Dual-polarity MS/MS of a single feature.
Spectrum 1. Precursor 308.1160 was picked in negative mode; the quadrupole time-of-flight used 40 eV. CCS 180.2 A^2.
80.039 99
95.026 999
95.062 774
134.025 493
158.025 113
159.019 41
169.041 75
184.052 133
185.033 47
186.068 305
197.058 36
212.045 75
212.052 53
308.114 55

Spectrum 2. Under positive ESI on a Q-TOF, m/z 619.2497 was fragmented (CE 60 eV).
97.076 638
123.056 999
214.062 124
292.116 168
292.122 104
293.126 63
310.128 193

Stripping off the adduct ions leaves 309.1233 from 308.1160 as [M-H]-, 309.1212 from 619.2497 as [2M+H]+.
Formula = C16H15N5O2
Fragments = from the [2M+H]+ precursor, 310.128 C16H16N5O2+, 292.122 C16H14N5O+, 214.062 C11H8N3O2+, 123.056 C6H7N2O+, 97.076 C5H9N2+
Smiles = Cc1nn(C)cc1C(=O)Nc1cccc(Oc2cccnn2)c1
Name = 1,3-dimethyl-N-[3-(pyridazin-3-yloxy)phenyl]-1H-pyrazole-4-carboxamide
